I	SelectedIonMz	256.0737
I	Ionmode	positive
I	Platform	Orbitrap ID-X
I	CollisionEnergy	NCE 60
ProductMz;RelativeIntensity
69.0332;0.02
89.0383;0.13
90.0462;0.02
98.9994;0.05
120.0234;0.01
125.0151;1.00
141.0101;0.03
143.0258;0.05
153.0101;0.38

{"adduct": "[M+H]+", "neutral_mass": "255.0662", "formula": "C12H14ClNO3", "groups": "carboxylic acid; amide; benzene ring; aryl chloride", "smiles": "Clc1ccc(C(=O)NC(C)CC(=O)O)c(C)c1"}
